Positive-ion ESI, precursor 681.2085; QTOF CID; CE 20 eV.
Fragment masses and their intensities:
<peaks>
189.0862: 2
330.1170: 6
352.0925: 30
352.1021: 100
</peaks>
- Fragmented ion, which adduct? [2M+Na]+
- MolecularFormula: C13H14F3N5O2
- Functional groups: amide; methoxy; pyrrolidine; trifluoromethyl
- Elucidated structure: COC1CN(C(=O)c2c[nH]c(C(F)(F)F)c2)CC1c1c[nH]nn1
